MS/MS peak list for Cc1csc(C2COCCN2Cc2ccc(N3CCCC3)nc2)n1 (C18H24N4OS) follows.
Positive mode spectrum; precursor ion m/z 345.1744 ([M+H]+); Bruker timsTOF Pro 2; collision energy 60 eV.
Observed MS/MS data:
MAJOR (>30%) at m/z 94.0673	119.0606 [C7H7N2+]	133.0778	161.1084 [C10H13N2+]	163.1244 [C10H15N2+].
MODERATE (5-30%) at m/z 110.0754.
